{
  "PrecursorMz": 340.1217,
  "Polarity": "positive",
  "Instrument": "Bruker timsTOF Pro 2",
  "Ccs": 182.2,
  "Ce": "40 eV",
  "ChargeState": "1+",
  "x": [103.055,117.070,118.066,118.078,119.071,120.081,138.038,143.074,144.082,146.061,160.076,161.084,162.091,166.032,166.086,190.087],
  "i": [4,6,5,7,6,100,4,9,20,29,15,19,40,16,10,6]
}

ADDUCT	[M+H]+
FORMULA	C16H21NO5S
PRECURSOR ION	C16H22NO5S+
SMILES	CC(C(=O)O)c1cccc(NC(=O)CS(=O)(=O)C2CCCC2)c1
